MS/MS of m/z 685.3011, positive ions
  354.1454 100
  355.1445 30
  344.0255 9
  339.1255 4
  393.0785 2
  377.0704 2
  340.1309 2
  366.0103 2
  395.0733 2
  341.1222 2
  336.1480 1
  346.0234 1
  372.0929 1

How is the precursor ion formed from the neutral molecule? [2M+Na]+. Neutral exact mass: 331.1557. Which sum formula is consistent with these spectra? C15H18FN7O. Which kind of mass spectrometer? Bruker timsTOF Pro 2. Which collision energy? 20 eV. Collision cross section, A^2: 247.8.
